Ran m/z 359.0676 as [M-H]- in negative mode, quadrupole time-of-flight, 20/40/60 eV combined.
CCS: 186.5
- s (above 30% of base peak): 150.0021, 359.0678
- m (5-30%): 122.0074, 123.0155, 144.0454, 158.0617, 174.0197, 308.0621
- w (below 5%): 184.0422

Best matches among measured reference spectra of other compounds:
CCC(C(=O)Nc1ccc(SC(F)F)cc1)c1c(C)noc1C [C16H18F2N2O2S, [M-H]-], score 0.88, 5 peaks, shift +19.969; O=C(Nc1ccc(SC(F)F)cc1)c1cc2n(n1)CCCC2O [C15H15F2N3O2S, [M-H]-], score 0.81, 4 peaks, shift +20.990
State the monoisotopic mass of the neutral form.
360.0744
Formulas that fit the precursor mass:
C18H14F2N2O2S (+1.3 ppm), C15H13ClN6O3 (+3.1 ppm), C16H19F2O3PS (-3.3 ppm), C12H15Cl2FN8 (-8.9 ppm); 142 CHNOPSFCl formulas within 10 ppm
Empirical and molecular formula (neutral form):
C18H14F2N2O2S
Note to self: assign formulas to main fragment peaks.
308.0621 C17H12N2O2S-, 174.0197 C7H6F2NS-, 150.0021 C7H4NOS-, 144.0454 C9H6NO-, 122.0074 C6H4NS-
Enter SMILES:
N(C(=O)CN1C(=C)c2ccccc2C1=O)c1ccc(SC(F)F)cc1
